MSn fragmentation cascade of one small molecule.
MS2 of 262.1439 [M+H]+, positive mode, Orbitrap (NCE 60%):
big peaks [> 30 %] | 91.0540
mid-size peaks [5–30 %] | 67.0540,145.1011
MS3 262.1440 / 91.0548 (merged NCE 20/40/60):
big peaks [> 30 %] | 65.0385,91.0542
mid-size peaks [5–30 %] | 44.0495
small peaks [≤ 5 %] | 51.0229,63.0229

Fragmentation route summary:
C15H20NO3+, minus C8H13NO3 gives C7H7+
formula	C15H19NO3
smiles	C1(C(=O)N(C)CC(=O)O)(c2ccccc2)CCCC1
name	2-[N-methyl-1-(1-phenylcyclopentyl)formamido]acetic acid
